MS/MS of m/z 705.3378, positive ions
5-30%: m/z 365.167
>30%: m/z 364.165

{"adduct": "[2M+Na]+", "neutral_mass": "341.1739", "formula": "C19H23N3O3", "instrument": "Bruker timsTOF Pro 2", "collision_energy": "20/40/60 eV combined", "ccs": "268.8"}
